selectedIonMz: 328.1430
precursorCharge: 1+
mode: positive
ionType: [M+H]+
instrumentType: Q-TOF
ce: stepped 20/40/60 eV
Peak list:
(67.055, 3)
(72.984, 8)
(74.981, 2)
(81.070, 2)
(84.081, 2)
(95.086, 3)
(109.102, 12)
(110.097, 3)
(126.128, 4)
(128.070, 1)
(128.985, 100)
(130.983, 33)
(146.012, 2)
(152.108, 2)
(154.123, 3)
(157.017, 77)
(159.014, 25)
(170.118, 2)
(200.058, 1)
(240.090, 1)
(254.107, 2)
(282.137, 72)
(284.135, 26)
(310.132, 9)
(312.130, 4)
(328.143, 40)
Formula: C15H22ClN3O3
Smiles: O=C(O)C(C)(C)C1CCCN(C(=O)c2c(Cl)cnn2CC)C1
Name: 2-[1-(4-chloro-1-ethyl-1H-pyrazole-5-carbonyl)piperidin-3-yl]-2-methylpropanoic acid
